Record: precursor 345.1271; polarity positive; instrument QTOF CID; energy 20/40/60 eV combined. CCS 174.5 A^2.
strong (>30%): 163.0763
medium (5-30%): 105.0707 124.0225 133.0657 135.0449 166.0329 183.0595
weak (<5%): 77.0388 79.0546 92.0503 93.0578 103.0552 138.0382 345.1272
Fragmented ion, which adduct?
[M+H]+
Neutral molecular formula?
C18H20N2O3S
Give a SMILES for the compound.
CC(C)(NC(=O)CSCc1ccccn1)c1ccc2c(c1)OCO2
